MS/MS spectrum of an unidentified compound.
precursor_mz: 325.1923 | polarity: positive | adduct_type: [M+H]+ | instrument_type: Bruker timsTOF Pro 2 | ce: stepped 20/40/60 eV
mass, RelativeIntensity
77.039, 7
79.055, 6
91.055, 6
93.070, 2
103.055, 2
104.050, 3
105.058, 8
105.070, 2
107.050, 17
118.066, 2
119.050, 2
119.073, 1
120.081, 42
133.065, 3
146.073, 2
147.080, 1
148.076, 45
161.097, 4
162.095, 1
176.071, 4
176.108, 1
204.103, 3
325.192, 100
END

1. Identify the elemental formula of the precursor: C20H25N2O2+
2. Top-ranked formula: C20H24N2O2
3. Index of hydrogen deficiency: 10
4. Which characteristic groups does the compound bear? amide, phenol, aniline nitrogen, benzene ring, piperidine
5. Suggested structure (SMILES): C1(c2ccc(O)cc2)CCN(C(=O)c2cccc(N(C)C)c2)CC1
